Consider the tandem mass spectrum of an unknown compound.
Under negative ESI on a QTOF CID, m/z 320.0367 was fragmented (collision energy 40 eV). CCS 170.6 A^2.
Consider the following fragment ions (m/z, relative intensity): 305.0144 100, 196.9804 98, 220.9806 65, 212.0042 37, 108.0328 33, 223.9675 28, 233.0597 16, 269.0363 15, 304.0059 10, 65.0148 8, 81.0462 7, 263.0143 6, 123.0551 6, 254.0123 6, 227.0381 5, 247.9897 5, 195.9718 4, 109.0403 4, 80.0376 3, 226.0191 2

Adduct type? [M-H-H2O]-. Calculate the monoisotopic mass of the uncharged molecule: 339.0541. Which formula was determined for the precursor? C15H12Cl2N3O-. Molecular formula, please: C15H15Cl2N3O2. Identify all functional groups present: amide; alcohol; benzene ring; pyrazole; aryl chloride. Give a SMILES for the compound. C(=O)(c1cc(C)n[nH]1)N(C)C1c2cc(Cl)cc(Cl)c2CC1O. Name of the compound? N-(4,6-dichloro-2-hydroxy-2,3-dihydro-1H-inden-1-yl)-N,3-dimethyl-1H-pyrazole-5-carboxamide.
